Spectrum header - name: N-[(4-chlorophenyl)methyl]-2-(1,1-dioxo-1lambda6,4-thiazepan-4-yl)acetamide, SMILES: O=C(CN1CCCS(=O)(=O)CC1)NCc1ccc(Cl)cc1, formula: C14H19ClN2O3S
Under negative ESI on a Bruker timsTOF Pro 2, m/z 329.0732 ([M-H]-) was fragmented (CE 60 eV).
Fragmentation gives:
63.9623 100 O2S-
64.9715 8 HO2S-
90.9854 18 C2H3O2S-
